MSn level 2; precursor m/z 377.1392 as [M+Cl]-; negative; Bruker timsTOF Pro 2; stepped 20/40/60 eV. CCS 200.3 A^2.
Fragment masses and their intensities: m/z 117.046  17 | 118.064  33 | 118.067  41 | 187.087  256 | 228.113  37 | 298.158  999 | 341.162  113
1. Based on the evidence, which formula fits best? C18H22N4O3
2. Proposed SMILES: Cc1nc(-c2ccc(NC(=O)C3CCCN(C(N)=O)C3)cc2)oc1C
